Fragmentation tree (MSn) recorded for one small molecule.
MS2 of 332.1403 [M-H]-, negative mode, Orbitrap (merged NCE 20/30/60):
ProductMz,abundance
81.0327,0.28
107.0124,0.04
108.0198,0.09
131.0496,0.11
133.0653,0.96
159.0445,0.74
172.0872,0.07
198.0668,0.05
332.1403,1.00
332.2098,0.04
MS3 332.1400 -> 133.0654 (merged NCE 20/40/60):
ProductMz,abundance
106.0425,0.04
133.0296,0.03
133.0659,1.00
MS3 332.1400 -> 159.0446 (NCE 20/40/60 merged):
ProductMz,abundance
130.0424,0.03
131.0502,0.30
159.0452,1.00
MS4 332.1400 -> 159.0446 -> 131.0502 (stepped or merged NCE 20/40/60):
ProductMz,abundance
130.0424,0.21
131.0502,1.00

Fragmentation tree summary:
C20H18N3O2- -(C11H9N3O)-> C9H9O-
C20H18N3O2- -(C10H11N3)-> C10H7O2- -(CO)-> C9H7O-
1. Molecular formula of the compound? C20H19N3O2
2. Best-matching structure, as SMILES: O=C(Nc1cnn(Cc2ccccc2)c1)C1CCOc2ccccc21
